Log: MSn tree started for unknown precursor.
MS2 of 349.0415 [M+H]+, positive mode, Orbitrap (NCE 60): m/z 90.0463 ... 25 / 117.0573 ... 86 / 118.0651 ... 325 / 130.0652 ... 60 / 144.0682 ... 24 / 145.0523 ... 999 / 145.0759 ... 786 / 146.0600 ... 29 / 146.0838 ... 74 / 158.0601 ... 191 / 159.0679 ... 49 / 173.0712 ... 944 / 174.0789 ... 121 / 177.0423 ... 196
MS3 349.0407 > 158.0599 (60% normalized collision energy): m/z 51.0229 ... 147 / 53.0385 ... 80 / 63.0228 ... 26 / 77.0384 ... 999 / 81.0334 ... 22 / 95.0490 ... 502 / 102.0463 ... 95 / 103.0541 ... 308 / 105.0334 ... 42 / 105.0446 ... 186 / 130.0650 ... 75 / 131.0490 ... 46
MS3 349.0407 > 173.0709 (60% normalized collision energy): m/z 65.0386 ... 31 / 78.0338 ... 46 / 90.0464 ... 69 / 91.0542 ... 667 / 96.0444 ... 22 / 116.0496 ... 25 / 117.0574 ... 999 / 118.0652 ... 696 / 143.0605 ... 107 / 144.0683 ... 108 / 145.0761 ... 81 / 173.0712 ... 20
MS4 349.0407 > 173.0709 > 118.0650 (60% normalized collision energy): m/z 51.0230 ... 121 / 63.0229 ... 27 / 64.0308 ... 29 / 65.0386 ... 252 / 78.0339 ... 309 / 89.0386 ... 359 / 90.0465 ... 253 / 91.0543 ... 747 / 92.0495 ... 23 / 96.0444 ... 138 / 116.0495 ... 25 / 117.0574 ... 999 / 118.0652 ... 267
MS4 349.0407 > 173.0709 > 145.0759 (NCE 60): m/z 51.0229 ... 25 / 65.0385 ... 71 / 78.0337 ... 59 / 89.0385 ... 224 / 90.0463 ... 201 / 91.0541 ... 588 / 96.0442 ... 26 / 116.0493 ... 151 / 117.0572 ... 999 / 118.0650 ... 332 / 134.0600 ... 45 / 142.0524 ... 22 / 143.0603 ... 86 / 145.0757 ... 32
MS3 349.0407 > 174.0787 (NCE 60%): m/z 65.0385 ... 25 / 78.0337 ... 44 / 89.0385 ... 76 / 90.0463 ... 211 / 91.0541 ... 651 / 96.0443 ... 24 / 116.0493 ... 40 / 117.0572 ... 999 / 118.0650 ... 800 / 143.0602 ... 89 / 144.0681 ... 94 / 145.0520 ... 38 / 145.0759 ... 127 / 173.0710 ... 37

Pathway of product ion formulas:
C16H14ClN2O3S+ -(C6H6ClNO2S)-> C10H8NO+
C16H14ClN2O3S+ -(C6H5ClO2S)-> C10H9N2O+ -(C2HNO)-> C8H8N+
C16H14ClN2O3S+ -(C6H5ClO2S)-> C10H9N2O+ -(CO)-> C9H9N2+
C16H14ClN2O3S+ -(C6H4ClO2S)-> C10H10N2O+
{"formula": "C16H13ClN2O3S", "smiles": "O=S(=O)(NCc1ccc(-c2ccoc2)nc1)c1ccccc1Cl"}
